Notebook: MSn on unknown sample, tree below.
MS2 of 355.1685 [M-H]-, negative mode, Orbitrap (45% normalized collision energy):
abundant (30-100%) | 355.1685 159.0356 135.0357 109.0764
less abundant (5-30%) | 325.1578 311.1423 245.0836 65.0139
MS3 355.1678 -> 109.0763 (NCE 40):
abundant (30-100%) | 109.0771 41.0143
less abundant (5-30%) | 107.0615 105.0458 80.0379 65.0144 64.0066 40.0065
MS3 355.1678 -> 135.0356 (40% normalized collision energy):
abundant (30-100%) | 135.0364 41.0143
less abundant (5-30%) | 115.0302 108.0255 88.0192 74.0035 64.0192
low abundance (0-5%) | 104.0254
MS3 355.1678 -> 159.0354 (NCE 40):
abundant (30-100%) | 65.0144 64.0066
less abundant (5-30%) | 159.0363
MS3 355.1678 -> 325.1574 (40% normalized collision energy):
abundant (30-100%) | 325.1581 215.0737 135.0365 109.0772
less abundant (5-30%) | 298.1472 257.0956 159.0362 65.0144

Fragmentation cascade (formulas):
C18H20FN6O- -(CH2O)-> C17H18FN6-
What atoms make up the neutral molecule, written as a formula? C18H21FN6O
Structure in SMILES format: OCCNc1nc(NC2CCCC2)nc2c1cnn2-c1ccc(F)cc1
